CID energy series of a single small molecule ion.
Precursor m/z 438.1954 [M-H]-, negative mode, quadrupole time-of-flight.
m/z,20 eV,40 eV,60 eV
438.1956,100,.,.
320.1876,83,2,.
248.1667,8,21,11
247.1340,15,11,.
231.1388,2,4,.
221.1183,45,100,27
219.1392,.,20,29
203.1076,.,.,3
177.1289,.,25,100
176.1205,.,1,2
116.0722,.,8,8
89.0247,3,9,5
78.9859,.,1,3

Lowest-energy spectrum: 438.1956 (C22H32NO6S-) on top. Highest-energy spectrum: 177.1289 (C12H17O-) on top.
fragments: 320.1876 C18H26NO4-; 248.1667 C15H22NO2-; 247.1340 C15H19O3-; 221.1183 C13H17O3-; 219.1392 C14H19O2-; 177.1289 C12H17O-
formula: C22H33NO6S
smiles: CCN(C(=O)C(C)OC(=O)c1cc(C(C)C)cc(C(C)C)c1O)C1CCS(=O)(=O)C1
